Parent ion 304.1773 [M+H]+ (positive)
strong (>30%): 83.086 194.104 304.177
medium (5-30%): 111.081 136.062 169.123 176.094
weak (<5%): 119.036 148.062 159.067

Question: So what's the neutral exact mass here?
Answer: 303.1695
Question: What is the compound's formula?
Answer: C15H21N5O2
Question: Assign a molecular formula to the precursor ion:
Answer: C15H22N5O2+
Question: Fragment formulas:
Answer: 194.104 C8H12N5O+, 176.094 C8H10N5+, 169.123 C10H17O2+, 136.062 C5H6N5+, 83.086 C6H11+
Question: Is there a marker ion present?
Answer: 136.062 = protonated adenine
Question: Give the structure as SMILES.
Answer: Nc1ncnc2c1ncn2CCCOC(=O)C1CCCCC1
Question: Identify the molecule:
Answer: 3-(6-amino-9H-purin-9-yl)propyl cyclohexanecarboxylate
Question: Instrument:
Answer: Bruker timsTOF Pro 2
Question: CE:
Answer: 20/40/60 eV combined
Question: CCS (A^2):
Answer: 175.7
